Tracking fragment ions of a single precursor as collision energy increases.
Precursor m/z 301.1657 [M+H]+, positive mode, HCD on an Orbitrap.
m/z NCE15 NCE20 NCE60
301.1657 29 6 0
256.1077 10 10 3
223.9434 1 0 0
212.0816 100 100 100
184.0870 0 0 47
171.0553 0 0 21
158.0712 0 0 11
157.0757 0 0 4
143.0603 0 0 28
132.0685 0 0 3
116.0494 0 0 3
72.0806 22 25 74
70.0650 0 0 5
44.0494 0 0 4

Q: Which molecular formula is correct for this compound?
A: C16H20N4O2
Q: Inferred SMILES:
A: Cc1nn2c3ccccc3n(C)c2c1C(=O)OCCN(C)C
Q: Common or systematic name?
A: 2-(dimethylamino)ethyl 2,4-dimethyl-4H-pyrazolo[1,5-a]benzimidazole-3-carboxylate
